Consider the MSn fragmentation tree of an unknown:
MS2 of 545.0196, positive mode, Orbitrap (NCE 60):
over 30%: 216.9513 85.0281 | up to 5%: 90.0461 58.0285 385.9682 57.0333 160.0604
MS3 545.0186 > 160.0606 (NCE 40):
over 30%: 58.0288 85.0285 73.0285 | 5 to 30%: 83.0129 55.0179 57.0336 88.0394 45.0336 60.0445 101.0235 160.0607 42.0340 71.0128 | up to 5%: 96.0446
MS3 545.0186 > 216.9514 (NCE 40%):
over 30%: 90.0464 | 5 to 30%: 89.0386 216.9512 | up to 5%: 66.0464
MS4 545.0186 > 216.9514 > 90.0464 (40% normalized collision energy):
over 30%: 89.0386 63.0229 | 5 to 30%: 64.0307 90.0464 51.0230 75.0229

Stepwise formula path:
C18H19ClIN6O4+ -(C12H9ClIN5)-> C6H10NO4+
C18H19ClIN6O4+ -(C11H13ClN6O4)-> C7H6I+ -(I)-> C7H6+
In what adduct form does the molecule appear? [M+H]+
Based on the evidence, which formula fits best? C18H18ClIN6O4
Compound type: Purine nucleosides
Proposed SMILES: CNC(=O)C1OC(n2cnc3c(NCc4cccc(I)c4)nc(Cl)nc32)C(O)C1O
What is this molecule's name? 2-Cl-IB-Meca
